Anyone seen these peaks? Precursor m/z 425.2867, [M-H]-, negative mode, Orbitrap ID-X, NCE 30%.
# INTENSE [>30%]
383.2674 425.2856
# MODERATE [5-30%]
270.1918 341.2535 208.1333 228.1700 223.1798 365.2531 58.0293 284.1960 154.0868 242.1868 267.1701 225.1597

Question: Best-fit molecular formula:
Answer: C20H38N6O4
Question: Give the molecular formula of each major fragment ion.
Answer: 270.1918 C12H24N5O2-; 228.1700 C11H22N3O2-; 208.1333 C12H18NO2-
Question: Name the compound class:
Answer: Carboxylic acids and derivatives / Amino acids, peptides, and analogues
Question: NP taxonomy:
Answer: Amino acids and Peptides / Small peptides / Tripeptides
Question: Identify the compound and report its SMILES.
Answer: CC(=O)NC(CC(C)C)C(=O)NC(CC(C)C)C(=O)NC(C=O)CCCN=C(N)N
Question: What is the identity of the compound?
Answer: Leupeptin
Question: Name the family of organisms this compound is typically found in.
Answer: Streptomycetaceae
